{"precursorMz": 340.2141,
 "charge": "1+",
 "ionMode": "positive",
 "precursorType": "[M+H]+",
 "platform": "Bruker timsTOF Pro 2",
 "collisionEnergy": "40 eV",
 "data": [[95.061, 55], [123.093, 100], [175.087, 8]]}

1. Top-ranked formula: C19H25N5O
2. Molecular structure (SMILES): c1c(CCN2CCN(c3nc4cc(C)ccc4o3)CC2)cnn1CC
